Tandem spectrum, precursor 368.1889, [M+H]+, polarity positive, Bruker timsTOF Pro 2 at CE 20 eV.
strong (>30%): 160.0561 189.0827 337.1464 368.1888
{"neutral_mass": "367.1808", "candidate_formulas": "C20H22FN5O (+2.1 ppm), C16H27F2NO6 (+2.7 ppm), C15H25N7O2S (+7.0 ppm), C14H26F5NO4 (+9.3 ppm); 48 CHNOPSFCl formulas within 10 ppm", "formula": "C20H22FN5O", "smiles": "CN1C(=O)CC(CNCc2ccc(F)c3cccnc23)C1c1cnn(C)c1"}
